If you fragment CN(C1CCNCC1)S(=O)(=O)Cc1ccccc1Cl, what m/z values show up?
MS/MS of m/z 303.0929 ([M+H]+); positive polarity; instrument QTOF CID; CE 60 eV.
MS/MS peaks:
m/z=84.0815 rel_int=2 label=C5H10N+
m/z=89.0394 rel_int=24 label=C7H5+
m/z=90.0467 rel_int=9 label=C7H6+
m/z=99.0002 rel_int=12
m/z=125.0157 rel_int=100 label=C7H6Cl+
